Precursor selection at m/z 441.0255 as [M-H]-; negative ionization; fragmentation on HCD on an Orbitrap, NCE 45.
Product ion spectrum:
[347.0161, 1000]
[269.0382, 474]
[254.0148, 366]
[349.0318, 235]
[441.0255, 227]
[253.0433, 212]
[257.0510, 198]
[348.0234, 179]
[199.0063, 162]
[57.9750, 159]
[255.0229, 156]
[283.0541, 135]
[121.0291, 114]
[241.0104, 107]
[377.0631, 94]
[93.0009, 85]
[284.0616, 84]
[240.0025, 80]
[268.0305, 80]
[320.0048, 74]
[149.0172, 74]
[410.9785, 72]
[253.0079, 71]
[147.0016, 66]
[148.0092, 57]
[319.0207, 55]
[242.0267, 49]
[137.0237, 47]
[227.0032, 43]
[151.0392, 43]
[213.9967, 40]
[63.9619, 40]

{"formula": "C17H18N2O6S3", "name": "N-[2-(ETHANESULFONYL)-1,3-BENZOTHIAZOL-6-YL]-2,5-DIMETHOXYBENZENE-1-SULFONAMIDE", "smiles": "CCS(=O)(=O)c1nc2ccc(NS(=O)(=O)c3cc(OC)ccc3OC)cc2s1"}
